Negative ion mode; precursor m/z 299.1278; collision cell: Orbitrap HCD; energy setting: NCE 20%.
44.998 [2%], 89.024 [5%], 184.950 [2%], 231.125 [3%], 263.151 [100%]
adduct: [M+Cl]-
formula: C13H20N4O2
groups: methoxy, urea, piperidine
smiles: COC1(C)CCCN(C(=O)Nc2ccnnc2C)C1
